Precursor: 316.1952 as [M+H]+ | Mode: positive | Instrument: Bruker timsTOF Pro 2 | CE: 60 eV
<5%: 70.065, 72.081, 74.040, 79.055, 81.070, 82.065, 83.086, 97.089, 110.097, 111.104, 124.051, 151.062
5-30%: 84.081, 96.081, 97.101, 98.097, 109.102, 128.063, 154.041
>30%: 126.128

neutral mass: 315.1871
precursor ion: C14H24F2N5O+
fragments: 154.041 C6H5FN3O+, 126.128 C8H16N+, 98.097 C6H12N+, 97.101 C7H13+, 84.081 C5H10N+
formula: C14H23F2N5O
rdbe: 5
groups: secondary amine; urea; pyrazole
smiles: Cn1ncc(NC(=O)NC2CCNCC(C)(C)C2)c1C(F)F
